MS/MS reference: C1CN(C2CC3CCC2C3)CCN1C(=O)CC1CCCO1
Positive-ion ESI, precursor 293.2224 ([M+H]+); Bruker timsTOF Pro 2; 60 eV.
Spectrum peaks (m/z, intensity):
67.0545:31[C5H7+] 71.0493:19[C4H7O+] 77.0390:4[C6H5+] 79.0543:3[C6H7+] 87.0917:38[C4H11N2+] 93.0701:15[C7H9+] 95.0859:100[C7H11+] 181.1696:4[C11H21N2+]
